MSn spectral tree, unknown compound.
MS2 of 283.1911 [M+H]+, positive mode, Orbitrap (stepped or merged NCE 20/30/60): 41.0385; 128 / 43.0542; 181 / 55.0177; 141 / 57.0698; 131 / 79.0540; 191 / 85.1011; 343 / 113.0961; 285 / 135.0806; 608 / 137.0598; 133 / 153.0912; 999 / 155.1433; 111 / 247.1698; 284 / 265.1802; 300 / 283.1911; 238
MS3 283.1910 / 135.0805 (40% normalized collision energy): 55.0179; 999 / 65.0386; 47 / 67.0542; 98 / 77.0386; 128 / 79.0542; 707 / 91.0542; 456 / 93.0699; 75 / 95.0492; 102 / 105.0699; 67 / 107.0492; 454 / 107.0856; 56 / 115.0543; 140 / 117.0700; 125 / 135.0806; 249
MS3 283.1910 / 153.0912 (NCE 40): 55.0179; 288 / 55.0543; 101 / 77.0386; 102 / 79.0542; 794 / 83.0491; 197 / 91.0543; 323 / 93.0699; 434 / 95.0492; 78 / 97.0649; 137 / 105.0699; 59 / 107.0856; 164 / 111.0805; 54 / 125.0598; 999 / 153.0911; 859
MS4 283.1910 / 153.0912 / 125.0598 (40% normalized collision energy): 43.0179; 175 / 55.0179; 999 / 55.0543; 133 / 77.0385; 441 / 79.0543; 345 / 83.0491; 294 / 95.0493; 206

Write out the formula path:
C16H27O4+, minus C7H16O3 gives C9H11O+
C16H27O4+, minus C7H14O2 gives C9H13O2+, minus C2H4 gives C7H9O2+
Formula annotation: C16H26O4. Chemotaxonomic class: Organoheterocyclic compounds > Benzopyrans. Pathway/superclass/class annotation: Polyketides / Meroterpenoids. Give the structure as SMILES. CCCCCCC(O)C1CCC2=C(O1)C(O)CCC2=O. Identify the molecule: Koninginin E.
